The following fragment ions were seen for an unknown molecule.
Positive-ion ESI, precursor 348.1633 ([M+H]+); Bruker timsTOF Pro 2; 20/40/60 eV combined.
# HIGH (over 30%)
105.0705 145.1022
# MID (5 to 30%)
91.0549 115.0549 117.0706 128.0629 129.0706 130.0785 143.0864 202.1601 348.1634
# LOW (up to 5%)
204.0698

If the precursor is [M+H]+, then M = 348.1633 - 1.0073 = 347.1560 Da.
Formula: C19H25NO3S, +1.5 ppm, RDBE 8 (one of 52 candidates at 10 ppm).
With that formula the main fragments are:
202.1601 C14H20N+, loss of C5H6O3S
145.1022 C11H13+, loss of C8H13NO3S
143.0864 C11H11+, loss of C8H15NO3S
130.0785 C10H10+, loss of C9H16NO3S
129.0706 C10H9+, loss of C9H17NO3S
117.0706 C9H9+, loss of C10H17NO3S
115.0549 C9H7+, loss of C10H19NO3S
105.0705 C8H9+, loss of C11H17NO3S
91.0549 C7H7+, loss of C12H19NO3S; benzyl/tropylium
Pieces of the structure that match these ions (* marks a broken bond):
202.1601 *N(C1CC1)C1CC(c2ccccc2C)C1
145.1022 *C1CC(c2ccccc2C)C1
143.0864 *C1CC(c2ccccc2C)C1
130.0785 *c1ccccc1C1CC(*)C1
The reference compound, Cc1ccccc1C1CC(N(C(=O)C2CCS(=O)(=O)C2)C2CC2)C1, has the formula C19H25NO3S.
